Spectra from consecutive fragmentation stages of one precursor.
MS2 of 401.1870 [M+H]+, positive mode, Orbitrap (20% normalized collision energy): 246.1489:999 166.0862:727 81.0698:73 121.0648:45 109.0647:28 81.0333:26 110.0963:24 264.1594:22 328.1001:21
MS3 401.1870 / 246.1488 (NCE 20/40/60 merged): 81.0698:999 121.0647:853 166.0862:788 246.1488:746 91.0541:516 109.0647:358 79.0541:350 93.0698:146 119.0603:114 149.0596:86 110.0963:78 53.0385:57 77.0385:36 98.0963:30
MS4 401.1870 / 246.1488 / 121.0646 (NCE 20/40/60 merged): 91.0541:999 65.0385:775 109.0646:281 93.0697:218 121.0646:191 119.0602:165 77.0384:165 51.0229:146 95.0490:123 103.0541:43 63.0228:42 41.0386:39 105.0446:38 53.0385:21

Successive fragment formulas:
C22H26FN2O4+, minus C7H6FNO2 gives C15H20NO2+, minus C7H11NO gives C8H9O+
formula: C22H25FN2O4
smiles: Cc1cccc(OCC(=O)NC2CCCC(OC(=O)Nc3ccc(F)cc3)C2)c1
